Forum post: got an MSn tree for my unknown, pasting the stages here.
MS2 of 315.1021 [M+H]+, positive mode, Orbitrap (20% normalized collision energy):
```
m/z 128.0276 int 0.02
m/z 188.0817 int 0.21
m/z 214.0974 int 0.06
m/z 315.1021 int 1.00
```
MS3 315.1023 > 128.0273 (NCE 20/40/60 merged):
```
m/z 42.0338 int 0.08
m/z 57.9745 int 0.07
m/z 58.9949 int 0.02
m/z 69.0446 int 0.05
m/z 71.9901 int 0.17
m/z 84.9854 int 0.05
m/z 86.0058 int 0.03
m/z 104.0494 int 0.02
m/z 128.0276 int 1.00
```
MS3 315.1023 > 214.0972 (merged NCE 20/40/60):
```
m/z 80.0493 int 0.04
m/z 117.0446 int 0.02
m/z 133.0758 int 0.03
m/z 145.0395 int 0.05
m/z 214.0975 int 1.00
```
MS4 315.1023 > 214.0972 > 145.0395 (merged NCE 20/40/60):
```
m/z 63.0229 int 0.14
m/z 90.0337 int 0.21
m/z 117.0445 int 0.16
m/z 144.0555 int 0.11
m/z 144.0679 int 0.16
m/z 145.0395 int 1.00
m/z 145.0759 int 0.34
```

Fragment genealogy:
C14H15N6OS+ -(C10H9N3O)-> C4H6N3S+
C14H15N6OS+ -(C2H3N3S)-> C12H12N3O+ -(C4H7N)-> C8H5N2O+
{"formula": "C14H14N6OS", "smiles": "c1coc(-c2ccc(N3CCN(c4nncs4)CC3)nn2)c1"}
